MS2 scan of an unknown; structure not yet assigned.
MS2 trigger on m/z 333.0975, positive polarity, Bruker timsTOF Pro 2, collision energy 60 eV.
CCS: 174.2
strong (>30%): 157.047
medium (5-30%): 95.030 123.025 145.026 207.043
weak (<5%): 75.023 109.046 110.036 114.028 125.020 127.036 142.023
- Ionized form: [M+H]+
- Which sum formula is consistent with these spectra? C13H12F4N4O2
- Molecular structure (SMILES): COc1ccc(C(NC(=O)Nc2cc[nH]n2)C(F)(F)F)cc1F
- Which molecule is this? 3-(1H-pyrazol-3-yl)-1-[(1R)-2,2,2-trifluoro-1-(3-fluoro-4-methoxyphenyl)ethyl]urea
